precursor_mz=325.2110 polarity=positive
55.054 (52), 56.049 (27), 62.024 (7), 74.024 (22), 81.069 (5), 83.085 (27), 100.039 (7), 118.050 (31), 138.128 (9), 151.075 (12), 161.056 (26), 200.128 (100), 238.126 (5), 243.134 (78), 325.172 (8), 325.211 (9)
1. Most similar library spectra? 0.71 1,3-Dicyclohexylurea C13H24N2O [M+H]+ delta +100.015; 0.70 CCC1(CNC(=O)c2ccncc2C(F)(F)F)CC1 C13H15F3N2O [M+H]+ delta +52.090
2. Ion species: [M+H]+
3. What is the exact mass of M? 324.2049
4. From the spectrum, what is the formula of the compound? C17H28N2O4
5. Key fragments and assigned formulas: 243.134 C11H19N2O4+; 200.128 C10H18NO3+; 161.056 C5H9N2O4+; 118.050 C4H8NO3+; 83.085 C6H11+; 74.024 C2H4NO2+; 56.049 C3H6N+; 55.054 C4H7+
6. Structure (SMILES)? O=C(NC1CCCCC1)OCC1CN(C2CCCCC2)C(=O)O1
7. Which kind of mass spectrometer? Orbitrap ID-X, MSn scans merged into one pseudo-MS2
8. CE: stepped or merged NCE 20/30/40/60
